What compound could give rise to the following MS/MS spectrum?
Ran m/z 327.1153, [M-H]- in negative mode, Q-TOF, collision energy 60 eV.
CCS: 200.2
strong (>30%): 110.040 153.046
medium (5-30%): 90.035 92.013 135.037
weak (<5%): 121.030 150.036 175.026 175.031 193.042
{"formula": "C18H17FN2O3", "smiles": "NC(=O)c1ccc(NC(=O)CC2OCCc3ccccc32)cc1F"}
